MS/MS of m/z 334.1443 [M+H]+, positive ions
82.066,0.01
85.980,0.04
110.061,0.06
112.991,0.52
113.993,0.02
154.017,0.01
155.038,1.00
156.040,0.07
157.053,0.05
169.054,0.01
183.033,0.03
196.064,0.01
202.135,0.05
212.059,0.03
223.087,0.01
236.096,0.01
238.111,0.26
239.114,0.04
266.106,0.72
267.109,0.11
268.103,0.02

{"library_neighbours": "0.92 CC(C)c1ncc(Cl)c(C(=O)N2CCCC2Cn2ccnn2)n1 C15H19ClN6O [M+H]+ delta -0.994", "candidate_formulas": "C10H24FN3O6S (+0.1 ppm), C11H17F2N7O3 (+2.8 ppm), C16H20ClN5O (+4.2 ppm); 53 CHNOPSFCl formulas within 10 ppm", "formula": "C16H20ClN5O", "precursor_ion": "C16H21ClN5O+", "fragments": "266.106 C13H17ClN3O+, 238.111 C12H17ClN3+, 155.038 C7H8ClN2+, 112.991 C4H2ClN2+, 110.061 C6H8NO+", "rdbe": "9", "smiles": "CC(C)c1ncc(Cl)c(C(=O)N2CCCC2Cn2cccn2)n1", "instrument": "Bruker timsTOF Pro 2", "collision_energy": "40 eV", "ccs": "180.2"}
